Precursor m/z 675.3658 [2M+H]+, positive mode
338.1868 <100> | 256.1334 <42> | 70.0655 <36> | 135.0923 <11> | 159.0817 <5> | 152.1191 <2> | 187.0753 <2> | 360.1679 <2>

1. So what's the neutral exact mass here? 337.1790
2. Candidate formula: C20H23N3O2
3. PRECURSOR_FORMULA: C40H47N6O4+
4. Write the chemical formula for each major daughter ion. 338.1868 C20H24N3O2+, 256.1334 C16H18NO2+, 70.0655 C4H8N+
5. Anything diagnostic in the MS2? 70.0655 = pyrrolinium (proline/pyrrolidine immonium)
6. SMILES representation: Cc1ccc2c(CC(=O)N3CCCC3c3cnn(C)c3)coc2c1C
7. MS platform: Bruker timsTOF Pro 2
8. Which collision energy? stepped 20/40/60 eV
9. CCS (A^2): 250.2
